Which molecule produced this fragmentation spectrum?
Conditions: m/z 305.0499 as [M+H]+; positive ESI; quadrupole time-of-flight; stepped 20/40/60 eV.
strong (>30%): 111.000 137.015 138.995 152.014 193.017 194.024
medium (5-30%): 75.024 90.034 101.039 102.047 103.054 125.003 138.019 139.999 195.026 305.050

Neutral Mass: 304.0415
Precursor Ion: C15H11ClFN2O2+
Fragments: 193.017 C9H6ClN2O+; 111.000 C6H4Cl+
Formula: C15H10ClFN2O2
Rdbe: 11
Groups: benzene ring, aryl fluoride, aryl chloride
Smiles: Fc1ccccc1OCc1nnc(-c2cccc(Cl)c2)o1
Name: 2-(3-chlorophenyl)-5-[(2-fluorophenoxy)methyl]-1,3,4-oxadiazole
